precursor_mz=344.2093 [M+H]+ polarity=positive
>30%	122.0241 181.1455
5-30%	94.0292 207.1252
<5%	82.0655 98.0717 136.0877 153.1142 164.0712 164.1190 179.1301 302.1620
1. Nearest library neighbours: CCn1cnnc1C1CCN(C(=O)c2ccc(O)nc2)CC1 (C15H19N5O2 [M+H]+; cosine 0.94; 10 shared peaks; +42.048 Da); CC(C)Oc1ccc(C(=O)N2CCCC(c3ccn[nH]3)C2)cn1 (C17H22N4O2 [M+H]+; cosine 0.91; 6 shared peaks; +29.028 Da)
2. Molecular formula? C18H25N5O2
3. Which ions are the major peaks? 207.1252 C10H15N4O+; 181.1455 C9H17N4+; 179.1301 C9H15N4+; 122.0241 C6H4NO2+; 94.0292 C5H4NO+
4. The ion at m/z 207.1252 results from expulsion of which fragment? C8H11NO
5. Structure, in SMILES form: CCn1cnnc1C1CCN(C(=O)c2ccc(OC(C)C)nc2)CC1
6. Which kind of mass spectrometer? Bruker timsTOF Pro 2
7. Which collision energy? 40 eV
8. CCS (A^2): 189.7
